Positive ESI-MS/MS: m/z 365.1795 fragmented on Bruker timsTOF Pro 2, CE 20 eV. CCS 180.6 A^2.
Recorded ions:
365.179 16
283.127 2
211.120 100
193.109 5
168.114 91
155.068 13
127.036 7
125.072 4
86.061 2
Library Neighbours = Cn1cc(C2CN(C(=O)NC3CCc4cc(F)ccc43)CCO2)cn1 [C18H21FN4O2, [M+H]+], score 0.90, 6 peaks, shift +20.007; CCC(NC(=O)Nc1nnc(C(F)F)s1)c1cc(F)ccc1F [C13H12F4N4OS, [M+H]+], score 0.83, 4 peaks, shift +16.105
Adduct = [M+H]+
Neutral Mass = 364.1711
Formula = C18H22F2N4O2
Fragments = 211.120 C9H15N4O2+; 155.068 C9H9F2+; 127.036 C7H5F2+
Rdbe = 9
Smiles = CCC(NC(=O)N1CCOC(c2cnn(C)c2)C1)c1ccc(F)cc1F
